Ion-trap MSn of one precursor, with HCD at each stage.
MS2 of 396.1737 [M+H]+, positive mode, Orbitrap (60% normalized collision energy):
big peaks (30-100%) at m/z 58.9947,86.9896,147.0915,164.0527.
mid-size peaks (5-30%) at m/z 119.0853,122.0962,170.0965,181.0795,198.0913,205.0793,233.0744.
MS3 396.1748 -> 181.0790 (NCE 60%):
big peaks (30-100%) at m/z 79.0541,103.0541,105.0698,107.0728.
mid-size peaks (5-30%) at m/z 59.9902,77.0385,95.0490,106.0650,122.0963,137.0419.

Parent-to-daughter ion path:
C22H26N3O2S+ -(C13H13NO2)-> C9H13N2S+
Formula	C22H25N3O2S
Smiles	Cc1cc(C)c(NC(=O)CC2SC(Nc3ccc(C)c(C)c3)=NC2=O)c(C)c1
